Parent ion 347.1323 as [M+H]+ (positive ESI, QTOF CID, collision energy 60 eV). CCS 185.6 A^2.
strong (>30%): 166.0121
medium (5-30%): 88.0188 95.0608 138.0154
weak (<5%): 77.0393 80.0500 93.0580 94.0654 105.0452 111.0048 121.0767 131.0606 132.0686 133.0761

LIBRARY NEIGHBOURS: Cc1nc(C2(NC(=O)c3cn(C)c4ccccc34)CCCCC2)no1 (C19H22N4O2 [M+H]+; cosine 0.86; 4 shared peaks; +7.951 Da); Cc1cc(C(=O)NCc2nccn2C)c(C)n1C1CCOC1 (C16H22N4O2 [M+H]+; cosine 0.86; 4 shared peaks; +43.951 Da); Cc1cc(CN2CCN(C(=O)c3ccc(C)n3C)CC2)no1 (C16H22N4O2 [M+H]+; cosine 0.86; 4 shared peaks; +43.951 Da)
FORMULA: C17H16F2N4O2
FRAGMENTS: 138.0154 C7H2F2N+; 95.0608 C5H7N2+
GROUPS: amide, alcohol, nitrile, benzene ring, pyrrolidine, pyrazole, aryl fluoride
SMILES: Cn1cc(C2CN(C(=O)c3c(F)cc(C#N)cc3F)CC2CO)cn1
